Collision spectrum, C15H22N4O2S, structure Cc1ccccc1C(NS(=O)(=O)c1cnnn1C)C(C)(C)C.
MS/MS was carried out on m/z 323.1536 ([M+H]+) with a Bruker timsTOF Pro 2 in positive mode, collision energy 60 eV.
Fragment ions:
strong (>30%): 84.056 [C3H6N3+] 105.070 [C8H9+] 163.029
medium (5-30%): 77.039 [C6H5+] 79.055 [C6H7+] 83.048 91.055 [C7H7+] 100.051 103.055 [C8H7+] 117.070 119.086
Collision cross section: 172.1
